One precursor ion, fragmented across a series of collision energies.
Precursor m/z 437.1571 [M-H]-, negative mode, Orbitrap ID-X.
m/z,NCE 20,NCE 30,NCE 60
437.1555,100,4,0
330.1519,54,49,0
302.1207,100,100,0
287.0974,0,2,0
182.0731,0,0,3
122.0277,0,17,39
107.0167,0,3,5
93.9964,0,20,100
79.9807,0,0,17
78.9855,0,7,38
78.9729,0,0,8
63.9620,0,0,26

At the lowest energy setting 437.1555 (C21H29N2O4S2-) is the base peak; at the highest, 93.9964 (CH4NO2S-) is.
Formula	C21H30N2O4S2
Smiles	CC(CNS(=O)(=O)C(C)C)c1ccc(-c2ccc(CCNS(C)(=O)=O)cc2)cc1
Name	Mibampator
